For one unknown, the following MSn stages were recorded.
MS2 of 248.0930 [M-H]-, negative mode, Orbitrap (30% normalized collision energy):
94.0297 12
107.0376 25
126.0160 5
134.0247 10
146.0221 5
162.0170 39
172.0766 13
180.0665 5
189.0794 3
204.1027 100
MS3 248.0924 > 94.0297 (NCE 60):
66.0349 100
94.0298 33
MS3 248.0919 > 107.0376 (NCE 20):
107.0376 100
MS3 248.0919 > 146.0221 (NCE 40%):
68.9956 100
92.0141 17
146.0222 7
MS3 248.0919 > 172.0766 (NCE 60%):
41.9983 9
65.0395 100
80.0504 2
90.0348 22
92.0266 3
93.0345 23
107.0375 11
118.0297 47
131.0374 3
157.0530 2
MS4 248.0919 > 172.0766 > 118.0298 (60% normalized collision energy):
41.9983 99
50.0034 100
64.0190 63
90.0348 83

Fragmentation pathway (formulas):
C13H14NO4- -(C8H10O3)-> C5H4NO-
C13H14NO4- -(C7H9O3)-> C6H5NO-
C13H14NO4- -(C2H4O3)-> C11H10NO- -(C4H6)-> C7H4NO-
FORMULA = C13H15NO4
SMILES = COc1ccccc1N1CC(C(=O)O)CCC1=O
